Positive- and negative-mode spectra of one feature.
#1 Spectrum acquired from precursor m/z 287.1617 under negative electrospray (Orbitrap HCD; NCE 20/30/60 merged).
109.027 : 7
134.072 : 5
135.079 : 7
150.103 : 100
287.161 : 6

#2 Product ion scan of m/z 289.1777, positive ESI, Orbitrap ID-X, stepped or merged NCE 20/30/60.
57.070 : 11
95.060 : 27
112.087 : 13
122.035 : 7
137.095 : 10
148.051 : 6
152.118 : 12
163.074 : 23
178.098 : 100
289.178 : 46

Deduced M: 288.1690 from 287.1617 as [M-H]-; 288.1704 from 289.1777 as [M+H]+.
Molecular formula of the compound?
C14H20N6O
For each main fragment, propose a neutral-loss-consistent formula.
from the [M-H]- precursor, 150.103 C8H12N3-, 135.079 C7H9N3-, 134.072 C7H8N3-
2D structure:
c1(C(C)(C)C)ncc(NC(=O)NCc2cnn(C)c2)cn1
